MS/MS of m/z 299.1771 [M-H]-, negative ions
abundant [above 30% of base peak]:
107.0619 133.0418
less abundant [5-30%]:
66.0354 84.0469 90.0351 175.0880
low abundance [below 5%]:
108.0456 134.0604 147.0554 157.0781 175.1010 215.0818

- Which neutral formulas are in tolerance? C11H24N8S (-0.3 ppm), C13H27F3N2S (-1.1 ppm), C18H24N2O2 (+2.0 ppm), C13H24F4N2O (+6.3 ppm); 16 CHNOPSFCl formulas within 10 ppm
- What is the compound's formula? C18H24N2O2
- What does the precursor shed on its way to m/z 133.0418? C11H18O
- Equivalents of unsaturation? 8
- In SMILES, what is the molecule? O=C(CC1CCCCC1)Nc1cccc(NC(=O)C2CC2)c1
- Which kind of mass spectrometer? Bruker timsTOF Pro 2
- Collision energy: 60 eV
- Collision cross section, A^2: 184.2
